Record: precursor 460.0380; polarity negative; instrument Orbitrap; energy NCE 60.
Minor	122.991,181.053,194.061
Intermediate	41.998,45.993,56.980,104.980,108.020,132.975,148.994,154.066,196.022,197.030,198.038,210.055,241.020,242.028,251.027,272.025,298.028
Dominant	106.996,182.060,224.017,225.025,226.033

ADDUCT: [M-H]-
NEUTRAL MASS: 461.0464
FORMULA: C18H15N5O6S2
RDBE: 14
CLASS: Benzene and substituted derivatives / Benzenesulfonamides
SMILES: COc1nccnc1NS(=O)(=O)c1ccc(NC(=O)C=Cc2ccc([N+](=O)[O-])s2)cc1
NAME: Necrosulfonamide
